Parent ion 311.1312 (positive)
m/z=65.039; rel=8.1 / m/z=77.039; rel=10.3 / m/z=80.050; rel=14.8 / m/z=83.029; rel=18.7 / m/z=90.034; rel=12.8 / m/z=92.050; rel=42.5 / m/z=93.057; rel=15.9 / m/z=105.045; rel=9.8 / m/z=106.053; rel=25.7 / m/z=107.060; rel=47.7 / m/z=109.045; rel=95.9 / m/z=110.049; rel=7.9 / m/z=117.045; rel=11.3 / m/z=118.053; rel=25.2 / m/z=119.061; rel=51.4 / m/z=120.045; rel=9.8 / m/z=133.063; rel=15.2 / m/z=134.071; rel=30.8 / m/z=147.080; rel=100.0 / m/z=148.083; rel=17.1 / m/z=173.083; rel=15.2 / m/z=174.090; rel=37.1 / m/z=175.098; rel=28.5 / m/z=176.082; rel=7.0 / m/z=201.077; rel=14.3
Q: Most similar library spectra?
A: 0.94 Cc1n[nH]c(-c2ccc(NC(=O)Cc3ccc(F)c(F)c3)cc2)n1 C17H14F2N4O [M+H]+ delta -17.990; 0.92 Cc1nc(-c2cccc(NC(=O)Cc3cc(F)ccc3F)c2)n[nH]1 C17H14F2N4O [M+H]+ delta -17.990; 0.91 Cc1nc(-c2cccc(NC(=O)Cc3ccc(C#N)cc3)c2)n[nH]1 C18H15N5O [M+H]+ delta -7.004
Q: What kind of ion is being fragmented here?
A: [M+H]+
Q: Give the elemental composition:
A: C17H15FN4O
Q: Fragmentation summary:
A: 175.098 C9H11N4+; 109.045 C7H6F+; 92.050 C6H6N+
Q: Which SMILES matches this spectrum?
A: n1[nH]c(-c2ccc(NC(=O)Cc3cccc(F)c3)cc2)nc1C
Q: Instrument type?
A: Bruker timsTOF Pro 2
Q: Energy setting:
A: 60 eV
Q: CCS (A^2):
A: 182.1
